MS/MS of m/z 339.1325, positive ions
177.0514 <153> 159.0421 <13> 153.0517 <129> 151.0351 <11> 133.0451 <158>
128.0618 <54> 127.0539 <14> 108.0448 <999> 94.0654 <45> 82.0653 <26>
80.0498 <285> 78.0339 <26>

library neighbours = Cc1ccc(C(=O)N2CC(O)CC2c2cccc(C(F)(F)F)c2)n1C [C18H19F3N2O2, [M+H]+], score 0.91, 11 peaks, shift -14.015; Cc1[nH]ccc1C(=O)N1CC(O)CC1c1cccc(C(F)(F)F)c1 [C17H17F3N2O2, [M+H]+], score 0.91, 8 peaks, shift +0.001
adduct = [M+H]+
formula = C17H17F3N2O2
smiles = Cn1cccc1C(=O)N1CC(O)CC1c1cccc(C(F)(F)F)c1
instrument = Bruker timsTOF Pro 2
collision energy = 60 eV
ccs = 172.0
